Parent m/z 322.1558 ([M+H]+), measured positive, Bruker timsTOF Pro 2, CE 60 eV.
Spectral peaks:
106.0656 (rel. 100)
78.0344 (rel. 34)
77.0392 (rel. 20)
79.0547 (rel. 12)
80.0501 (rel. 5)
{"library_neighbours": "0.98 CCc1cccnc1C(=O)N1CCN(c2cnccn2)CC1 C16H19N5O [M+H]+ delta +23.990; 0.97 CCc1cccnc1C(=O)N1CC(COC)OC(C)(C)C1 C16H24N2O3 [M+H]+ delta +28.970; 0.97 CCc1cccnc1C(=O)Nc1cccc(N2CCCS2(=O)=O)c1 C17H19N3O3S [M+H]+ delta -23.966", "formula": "C19H19N3O2", "fragments": "106.0656 C7H8N+, 80.0501 C5H6N+, 79.0547 C6H7+, 78.0344 C5H4N+, 77.0392 C6H5+", "diagnostic_ions": "77.0392 = phenyl", "smiles": "CCc1cccnc1C(=O)N1CCOC(c2cccc(C#N)c2)C1"}
